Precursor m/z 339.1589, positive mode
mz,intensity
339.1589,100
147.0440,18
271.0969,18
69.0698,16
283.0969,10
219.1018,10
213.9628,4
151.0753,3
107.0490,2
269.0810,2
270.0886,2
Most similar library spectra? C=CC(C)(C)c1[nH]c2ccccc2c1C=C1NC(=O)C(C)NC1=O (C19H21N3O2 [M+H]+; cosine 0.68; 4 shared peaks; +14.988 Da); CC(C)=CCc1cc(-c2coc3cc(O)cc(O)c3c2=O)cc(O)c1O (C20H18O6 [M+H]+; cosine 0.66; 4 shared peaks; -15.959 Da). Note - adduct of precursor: [M+H]+. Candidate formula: C21H22O4. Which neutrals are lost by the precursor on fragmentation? C4H8 (butene) to 283.0969, C5H8 (isoprene (C5H8)) to 271.0969. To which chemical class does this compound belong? Phenylpropanoids and polyketides > Flavonoids > Flavans. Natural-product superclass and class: Shikimates and Phenylpropanoids / Flavonoids / Flavanones. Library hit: Bavachinin. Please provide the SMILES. COc1cc2c(cc1CC=C(C)C)C(=O)CC(c1ccc(O)cc1)O2. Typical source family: Fabaceae. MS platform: Orbitrap ID-X. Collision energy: 20% (normalized).
